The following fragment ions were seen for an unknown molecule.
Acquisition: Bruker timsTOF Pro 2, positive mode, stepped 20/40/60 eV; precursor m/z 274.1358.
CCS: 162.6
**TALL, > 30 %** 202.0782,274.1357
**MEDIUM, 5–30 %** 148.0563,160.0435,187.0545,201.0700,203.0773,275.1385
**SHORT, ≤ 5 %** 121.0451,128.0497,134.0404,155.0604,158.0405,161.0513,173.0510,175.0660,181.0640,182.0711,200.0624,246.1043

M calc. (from [M+H]+): 274.1358 - 1.0073 = 273.1285 Da
Mass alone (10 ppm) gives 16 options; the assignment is C15H16FN3O, error +2.9 ppm, RDBE 9.
Can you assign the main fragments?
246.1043 C13H13FN3O+, loss of ethylene (C2H4)
202.0782 C11H9FN3+, loss of C4H8O
200.0624 C11H7FN3+, loss of C4H10O
175.0660 C10H8FN2+, loss of C5H9NO
Portions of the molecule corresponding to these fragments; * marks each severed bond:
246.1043 *c1cc(F)cc2c(NC(*)CCO)c(C#N)cnc12
202.0782 *Nc1c(C#N)cnc2c(C)cc(F)cc12
200.0624 *Nc1c(C#N)cnc2c(C)cc(F)cc12
175.0660 *Nc1c(*)cnc2c(C)cc(F)cc12
Taken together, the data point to 6-fluoro-4-[(4-hydroxybutan-2-yl)amino]-8-methylquinoline-3-carbonitrile (C15H16FN3O; c1(C)cc(F)cc2c(NC(C)CCO)c(C#N)cnc12).
